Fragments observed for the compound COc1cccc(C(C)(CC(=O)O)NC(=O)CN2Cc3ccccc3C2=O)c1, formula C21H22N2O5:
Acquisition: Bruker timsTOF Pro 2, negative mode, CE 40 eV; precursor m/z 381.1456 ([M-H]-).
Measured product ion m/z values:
mz_values = np.array([91.055, 117.070, 144.046, 146.061, 147.080, 171.056, 189.067, 208.097])
intensity_values = np.array([2, 8, 56, 42, 3, 36, 100, 51])
ion = ["C7H7-", "C9H9-", "C9H6NO-", "C9H8NO-", "C10H11O-", "C10H7N2O-", "C10H9N2O2-", "C11H14NO3-"]
